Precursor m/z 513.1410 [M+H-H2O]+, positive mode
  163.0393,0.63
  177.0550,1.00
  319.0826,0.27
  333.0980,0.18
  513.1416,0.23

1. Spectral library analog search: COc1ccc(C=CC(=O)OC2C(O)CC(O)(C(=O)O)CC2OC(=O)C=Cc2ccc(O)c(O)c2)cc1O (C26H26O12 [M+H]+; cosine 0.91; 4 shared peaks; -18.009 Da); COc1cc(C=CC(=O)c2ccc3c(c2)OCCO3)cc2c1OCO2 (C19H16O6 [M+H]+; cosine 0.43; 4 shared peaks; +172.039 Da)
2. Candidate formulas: C19H23F5N4O8 (+1.3 ppm), C23H21F3N8O2S (-3.3 ppm), C22H22F4N4O7 (+3.4 ppm), C26H26O12 (+3.5 ppm), C14H26F4N6O9S (+4.7 ppm); 289 CHNOPSFCl formulas within 5 ppm
3. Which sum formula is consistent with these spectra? C26H26O12
4. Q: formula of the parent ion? C26H25O11+
5. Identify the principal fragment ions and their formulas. 319.0826 C16H15O7+, 177.0550 C10H9O3+, 163.0393 C9H7O3+
6. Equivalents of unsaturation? 14
7. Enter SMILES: COc1cc(C=CC(=O)OC2CC(O)(C(=O)O)CC(O)C2OC(=O)C=Cc2ccc(O)c(O)c2)ccc1O
8. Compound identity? 4-Caffeoyl-5-feruloylquinic acid
9. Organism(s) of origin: Coffea canephora
10. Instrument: Orbitrap ID-X
11. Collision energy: 20% (normalized)
